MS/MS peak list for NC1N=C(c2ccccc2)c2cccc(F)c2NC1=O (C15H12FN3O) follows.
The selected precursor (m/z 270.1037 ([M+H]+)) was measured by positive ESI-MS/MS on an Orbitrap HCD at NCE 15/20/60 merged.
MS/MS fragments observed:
# ≤ 5 %
270.105 [C15H13FN3O+] / 196.076 / 169.065 / 122.040 [C7H5FN+]
# 5–30 %
252.094 [C15H11FN3+] / 178.065 [C13H8N+] / 147.035 [C8H4FN2+]
# > 30 %
253.078 [C15H10FN2O+] / 225.083 [C14H10FN2+]
